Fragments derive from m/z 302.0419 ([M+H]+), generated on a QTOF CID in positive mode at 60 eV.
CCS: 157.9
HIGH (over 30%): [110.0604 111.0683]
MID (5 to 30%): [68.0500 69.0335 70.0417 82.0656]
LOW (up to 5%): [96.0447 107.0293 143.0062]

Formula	C13H13ClFNO2S
Rdbe	7
Groups	benzene ring, aryl fluoride, aryl chloride
Smiles	Cc1nc(CS(=O)Cc2c(F)cccc2Cl)oc1C
